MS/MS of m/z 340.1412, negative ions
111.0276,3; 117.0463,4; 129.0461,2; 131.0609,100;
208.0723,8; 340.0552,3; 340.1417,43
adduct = [M-H]-
neutral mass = 341.1488
formula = C17H19N5O3
fragments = 208.0723 C9H10N3O3-; 131.0609 C8H7N2-; 117.0463 C7H5N2-
smiles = Cn1cc(OC2COCC2NC(=O)Cn2cc3ccccc3n2)cn1
instrument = Bruker timsTOF Pro 2
collision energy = 20/40/60 eV combined
ccs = 188.6
